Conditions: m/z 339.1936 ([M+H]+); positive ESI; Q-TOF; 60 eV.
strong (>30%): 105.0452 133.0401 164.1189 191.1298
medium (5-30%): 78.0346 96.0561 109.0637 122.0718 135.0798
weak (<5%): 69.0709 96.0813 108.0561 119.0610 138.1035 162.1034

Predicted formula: C18H22N6O
Top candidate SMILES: CC1c2nnc(C3CCCC3)n2CCN1C(=O)c1cc(C#N)cn1C
